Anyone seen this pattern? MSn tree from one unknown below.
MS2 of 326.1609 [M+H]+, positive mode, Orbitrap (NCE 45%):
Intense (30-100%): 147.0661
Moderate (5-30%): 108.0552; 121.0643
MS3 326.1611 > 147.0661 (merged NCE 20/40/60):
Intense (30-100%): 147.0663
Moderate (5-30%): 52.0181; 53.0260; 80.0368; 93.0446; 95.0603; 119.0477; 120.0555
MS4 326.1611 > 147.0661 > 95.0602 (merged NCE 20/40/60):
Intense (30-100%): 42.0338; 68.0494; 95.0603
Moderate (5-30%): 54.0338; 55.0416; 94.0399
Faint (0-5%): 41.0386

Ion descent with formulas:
C17H20N5O2+ -(C10H13NO2)-> C7H7N4+ -(C2N2)-> C5H7N2+
Formula	C17H19N5O2
Smiles	C(CNc1cnc2cnccn12)C(=O)NCc1cccc(OC)c1
Name	3-({IMIDAZO[1,2-A]PYRAZIN-3-YL}AMINO)-N-[(3-METHOXYPHENYL)METHYL]PROPANAMIDE
